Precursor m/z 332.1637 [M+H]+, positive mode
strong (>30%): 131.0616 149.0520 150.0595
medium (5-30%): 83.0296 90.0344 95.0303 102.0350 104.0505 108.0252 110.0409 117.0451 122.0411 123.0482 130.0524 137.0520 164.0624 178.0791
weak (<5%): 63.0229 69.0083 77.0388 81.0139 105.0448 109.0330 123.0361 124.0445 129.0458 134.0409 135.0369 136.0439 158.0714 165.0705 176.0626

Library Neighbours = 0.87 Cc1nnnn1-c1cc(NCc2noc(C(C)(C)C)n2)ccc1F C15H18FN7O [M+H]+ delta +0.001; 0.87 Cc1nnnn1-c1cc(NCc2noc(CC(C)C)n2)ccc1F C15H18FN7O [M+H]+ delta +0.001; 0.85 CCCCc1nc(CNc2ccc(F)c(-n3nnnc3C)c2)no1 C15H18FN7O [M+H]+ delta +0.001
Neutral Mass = 331.1557
Formula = C15H18FN7O
Precursor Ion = C15H19FN7O+
Diagnostic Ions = 77.0388 = phenyl
Smiles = Cc1nnnn1-c1cc(NCc2nc(CC(C)C)no2)ccc1F
Name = 4-fluoro-3-(5-methyl-1H-1,2,3,4-tetrazol-1-yl)-N-{[3-(2-methylpropyl)-1,2,4-oxadiazol-5-yl]methyl}aniline
Instrument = Bruker timsTOF Pro 2
Collision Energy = 60 eV
Ccs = 182.0
